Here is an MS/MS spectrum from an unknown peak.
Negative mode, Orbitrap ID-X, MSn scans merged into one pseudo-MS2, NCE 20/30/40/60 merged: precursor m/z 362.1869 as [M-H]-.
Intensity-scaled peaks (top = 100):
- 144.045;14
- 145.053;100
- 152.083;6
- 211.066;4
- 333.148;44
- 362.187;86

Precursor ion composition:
C22H24N3O2-
Identify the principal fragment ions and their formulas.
333.148 C20H19N3O2-; 145.053 C9H7NO-; 144.045 C9H6NO-
Which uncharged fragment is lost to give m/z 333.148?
C2H5
What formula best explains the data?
C22H25N3O2
Rings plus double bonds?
12
Does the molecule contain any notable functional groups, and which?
amide, benzene ring, pyridine, indole
Structure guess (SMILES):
CCOc1cccc2[nH]cc(CC(=O)NCC3(c4ccccn4)CCC3)c12
